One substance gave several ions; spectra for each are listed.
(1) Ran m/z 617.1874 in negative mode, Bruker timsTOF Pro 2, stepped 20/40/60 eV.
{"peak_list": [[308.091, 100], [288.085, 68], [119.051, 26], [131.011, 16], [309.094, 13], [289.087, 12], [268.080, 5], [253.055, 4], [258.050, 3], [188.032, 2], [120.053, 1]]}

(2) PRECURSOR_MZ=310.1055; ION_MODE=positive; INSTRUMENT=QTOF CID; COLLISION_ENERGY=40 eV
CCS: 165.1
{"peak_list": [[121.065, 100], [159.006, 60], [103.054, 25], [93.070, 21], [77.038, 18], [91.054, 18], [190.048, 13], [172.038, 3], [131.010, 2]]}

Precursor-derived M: 309.0973 from 617.1874 as [2M-H]-, 309.0982 from 310.1055 as [M+H]+.
{"formula": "C16H14F3NO2", "fragments": "from the [M+H]+ precursor, 159.006 C7H2F3O+; 121.065 C8H9O+; 103.054 C8H7+; 93.070 C7H9+; 77.038 C6H5+", "smiles": "CC(c1cccc(O)c1)N(C)C(=O)c1ccc(F)c(F)c1F"}
